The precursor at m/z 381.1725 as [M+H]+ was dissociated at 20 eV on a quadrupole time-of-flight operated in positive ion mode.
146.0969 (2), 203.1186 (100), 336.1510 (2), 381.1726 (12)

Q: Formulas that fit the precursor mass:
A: C13H23ClF2N8O (+0.2 ppm), C21H21FN4O2 (+1.0 ppm), C16H27F2N2O4P (-6.4 ppm); 96 CHNOPSFCl formulas within 10 ppm
Q: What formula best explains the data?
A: C21H21FN4O2
Q: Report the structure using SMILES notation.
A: NC(=O)C1(c2ccccc2)CCN(Cc2nc(Cc3cccc(F)c3)no2)C1
